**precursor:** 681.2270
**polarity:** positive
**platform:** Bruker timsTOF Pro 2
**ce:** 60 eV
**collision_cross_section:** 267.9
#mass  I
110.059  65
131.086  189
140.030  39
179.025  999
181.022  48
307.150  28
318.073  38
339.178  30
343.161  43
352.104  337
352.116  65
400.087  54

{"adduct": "[2M+Na]+", "formula": "C17H19N3O2S", "smiles": "O=C(Nc1nc2c(s1)COCC2)NC(c1ccccc1)C1CC1", "name": "1-[cyclopropyl(phenyl)methyl]-3-{4H,6H,7H-pyrano[4,3-d][1,3]thiazol-2-yl}urea"}
